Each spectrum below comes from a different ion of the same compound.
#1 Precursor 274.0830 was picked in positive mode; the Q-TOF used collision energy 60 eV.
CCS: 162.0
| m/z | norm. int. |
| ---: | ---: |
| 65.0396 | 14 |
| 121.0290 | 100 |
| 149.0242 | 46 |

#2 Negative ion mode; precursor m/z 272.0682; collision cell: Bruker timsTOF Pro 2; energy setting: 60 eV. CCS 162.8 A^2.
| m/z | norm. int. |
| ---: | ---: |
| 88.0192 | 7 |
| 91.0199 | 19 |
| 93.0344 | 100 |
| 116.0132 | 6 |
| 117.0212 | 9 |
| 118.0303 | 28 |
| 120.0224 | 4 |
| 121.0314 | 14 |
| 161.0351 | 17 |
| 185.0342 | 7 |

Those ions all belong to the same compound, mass 273.0757 from 274.0830 as [M+H]+; 273.0755 from 272.0682 as [M-H]-.
{"formula": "C13H11N3O4", "fragments": "from the [M+H]+ precursor, 149.0242 C8H5O3+; 121.0290 C7H5O2+; 65.0396 C5H5+", "smiles": "Cc1cc(NC(=O)c2ccc3c(c2)OCO3)nc(=O)[nH]1"}
